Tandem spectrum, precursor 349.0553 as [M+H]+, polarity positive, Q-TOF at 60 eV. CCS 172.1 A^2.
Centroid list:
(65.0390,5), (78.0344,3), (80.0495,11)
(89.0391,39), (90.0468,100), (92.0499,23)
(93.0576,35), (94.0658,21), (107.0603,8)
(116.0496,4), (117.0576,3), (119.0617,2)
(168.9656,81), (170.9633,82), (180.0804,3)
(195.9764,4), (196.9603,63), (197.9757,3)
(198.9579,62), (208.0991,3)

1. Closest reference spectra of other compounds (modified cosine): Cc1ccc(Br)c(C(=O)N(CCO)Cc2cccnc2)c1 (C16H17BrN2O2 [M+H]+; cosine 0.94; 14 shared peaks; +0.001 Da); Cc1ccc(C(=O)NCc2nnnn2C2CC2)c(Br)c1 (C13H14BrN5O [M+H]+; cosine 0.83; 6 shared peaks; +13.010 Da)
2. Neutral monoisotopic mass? 348.0473
3. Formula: C16H17BrN2O2
4. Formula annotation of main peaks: 196.9603 C8H6BrO+, 168.9656 C7H6Br+, 94.0658 C6H8N+, 93.0576 C6H7N+, 92.0499 C6H6N+, 90.0468 C7H6+, 89.0391 C7H5+, 80.0495 C5H6N+
5. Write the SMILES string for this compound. Cc1ccc(C(=O)N(CCO)Cc2cccnc2)c(Br)c1
